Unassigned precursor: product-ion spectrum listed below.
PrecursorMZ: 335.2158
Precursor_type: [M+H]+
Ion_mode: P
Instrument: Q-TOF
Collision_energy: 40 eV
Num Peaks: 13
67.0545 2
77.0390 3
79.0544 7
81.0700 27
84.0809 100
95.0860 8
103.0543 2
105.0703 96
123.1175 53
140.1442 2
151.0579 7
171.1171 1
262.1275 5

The [M+H]+ assignment implies a neutral mass of 335.2158 - 1.0073 = 334.2085 Da.
formula_candidates=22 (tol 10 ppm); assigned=C19H30N2OS; error=+1.9 ppm; rdbe=6
Observed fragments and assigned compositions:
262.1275 C15H20NOS+, loss of C4H11N
151.0579 C9H11S+, loss of C10H20N2O
123.1175 C9H15+, loss of C10H16N2OS
105.0703 C8H9+, loss of C11H22N2OS
95.0860 C7H11+, loss of C12H20N2OS
84.0809 C5H10N+, loss of C14H21NOS; tetrahydropyridinium (piperidine type)
81.0700 C6H9+, loss of C13H22N2OS
79.0544 C6H7+, loss of C13H24N2OS
The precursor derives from 2-{[(3-methylphenyl)methyl]sulfanyl}-N-(2,2,6,6-tetramethylpiperidin-4-yl)acetamide (C19H30N2OS), SMILES C1(C)(C)CC(NC(=O)CSCc2cccc(C)c2)CC(C)(C)N1.
